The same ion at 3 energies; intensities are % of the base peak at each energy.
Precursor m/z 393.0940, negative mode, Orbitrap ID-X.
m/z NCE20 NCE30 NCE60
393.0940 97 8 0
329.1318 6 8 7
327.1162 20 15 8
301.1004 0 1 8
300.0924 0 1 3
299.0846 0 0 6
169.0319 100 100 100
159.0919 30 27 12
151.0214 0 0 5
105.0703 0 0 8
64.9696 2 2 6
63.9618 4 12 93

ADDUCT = [M-H]-
FRAGMENTS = 327.1162 C18H19N2O2S-; 169.0319 C8H9O2S-; 159.0919 C10H11N2-; 63.9618 O2S-
FORMULA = C18H22N2O4S2
SMILES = Cc1ccc(C)c(S(=O)(=O)Nc2ccc(N3CCCCS3(=O)=O)cc2)c1
